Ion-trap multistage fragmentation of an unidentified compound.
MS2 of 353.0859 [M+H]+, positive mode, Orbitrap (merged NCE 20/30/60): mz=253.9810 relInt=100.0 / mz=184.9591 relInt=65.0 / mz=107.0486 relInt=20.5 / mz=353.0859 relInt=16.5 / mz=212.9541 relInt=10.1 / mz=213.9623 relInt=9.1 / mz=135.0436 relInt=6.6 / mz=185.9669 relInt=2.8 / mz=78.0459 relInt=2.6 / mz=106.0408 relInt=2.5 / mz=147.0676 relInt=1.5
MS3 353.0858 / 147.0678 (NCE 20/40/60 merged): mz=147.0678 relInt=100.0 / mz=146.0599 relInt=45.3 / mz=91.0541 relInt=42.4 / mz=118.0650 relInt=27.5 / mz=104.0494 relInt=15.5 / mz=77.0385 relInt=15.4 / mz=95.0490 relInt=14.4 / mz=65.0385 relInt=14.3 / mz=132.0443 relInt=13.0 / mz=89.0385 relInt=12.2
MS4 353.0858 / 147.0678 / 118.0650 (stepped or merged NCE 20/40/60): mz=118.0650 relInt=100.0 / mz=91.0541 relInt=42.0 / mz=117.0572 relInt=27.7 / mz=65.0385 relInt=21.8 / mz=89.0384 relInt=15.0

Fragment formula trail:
C16H22BrN2O2+, minus C7H13BrNO gives C9H9NO+, minus CHO gives C8H8N+
- Elemental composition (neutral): C16H21BrN2O2
- Which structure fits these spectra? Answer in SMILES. COc1cc(CNC2CCCCC2)cc(Br)c1OCC#N
